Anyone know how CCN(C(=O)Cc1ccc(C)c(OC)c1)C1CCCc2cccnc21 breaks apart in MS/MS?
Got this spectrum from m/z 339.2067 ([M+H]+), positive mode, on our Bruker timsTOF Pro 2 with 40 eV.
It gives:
strong (>30%): 132.081 [C9H10N+]
medium (5-30%): 135.081 [C9H11O+] 117.058 [C8H7N+]
weak (<5%): 130.066 [C9H8N+] 177.139 [C11H17N2+]
CCS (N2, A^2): 179.0
